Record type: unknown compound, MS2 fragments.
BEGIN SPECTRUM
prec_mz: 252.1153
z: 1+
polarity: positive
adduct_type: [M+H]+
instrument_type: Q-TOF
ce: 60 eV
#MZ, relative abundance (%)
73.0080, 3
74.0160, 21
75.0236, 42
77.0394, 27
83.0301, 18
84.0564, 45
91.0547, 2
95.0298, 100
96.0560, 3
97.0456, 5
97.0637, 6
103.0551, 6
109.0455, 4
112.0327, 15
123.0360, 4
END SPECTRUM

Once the [M+H]+ adduct is accounted for, M = 252.1153 - 1.0073 = 251.1080 Da.
Entry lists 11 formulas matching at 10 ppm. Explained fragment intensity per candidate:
C9H15F2N3O3 -0.5 ppm, 99%
C10H19FNO3P -2.5 ppm, 63%
C12H14FN3O2 +4.1 ppm, 100%
C9H18FN3O2S -9.4 ppm, 63%
Formula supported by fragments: C12H14FN3O2, +4.1 ppm, RDBE 7.
Assign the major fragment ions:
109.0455 C7H6F+, loss of C5H9N3O2; fluorobenzyl
97.0456 C6H6F+, loss of C6H9N3O2
95.0298 C6H4F+, loss of C6H11N3O2
84.0564 C3H6N3+, loss of C9H9FO2
83.0301 C5H4F+, loss of C7H11N3O2
Rough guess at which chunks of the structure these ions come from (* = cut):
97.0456 *c1ccc(F)cc1
95.0298 *c1ccc(F)cc1
84.0564 *n1cc(C)nn1
In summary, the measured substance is Cc1cn(CC(O)COc2ccc(F)cc2)nn1, of composition C12H14FN3O2.
